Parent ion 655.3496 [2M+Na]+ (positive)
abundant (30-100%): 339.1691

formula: C18H24N2O3
instrument: Bruker timsTOF Pro 2
collision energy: 40 eV
ccs: 242.5
